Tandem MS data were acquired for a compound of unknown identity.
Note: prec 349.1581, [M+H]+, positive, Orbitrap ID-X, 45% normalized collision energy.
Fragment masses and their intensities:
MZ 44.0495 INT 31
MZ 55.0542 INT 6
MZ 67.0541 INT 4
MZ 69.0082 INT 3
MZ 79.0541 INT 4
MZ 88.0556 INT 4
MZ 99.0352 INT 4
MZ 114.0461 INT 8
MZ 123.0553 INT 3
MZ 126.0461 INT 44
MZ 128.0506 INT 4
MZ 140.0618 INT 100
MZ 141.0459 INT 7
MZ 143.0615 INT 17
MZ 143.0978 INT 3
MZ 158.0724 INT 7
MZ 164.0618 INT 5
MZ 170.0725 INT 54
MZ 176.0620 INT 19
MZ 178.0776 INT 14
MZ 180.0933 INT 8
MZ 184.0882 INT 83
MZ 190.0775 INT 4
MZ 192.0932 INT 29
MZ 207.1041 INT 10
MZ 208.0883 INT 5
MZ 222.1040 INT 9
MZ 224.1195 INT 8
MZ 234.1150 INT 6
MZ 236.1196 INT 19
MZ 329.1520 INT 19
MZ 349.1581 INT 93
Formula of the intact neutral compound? C16H18F2N6O
Give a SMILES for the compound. CCc1nc(N2CC3CN(c4ncc(F)cn4)CC3C2)[nH]c(=O)c1F
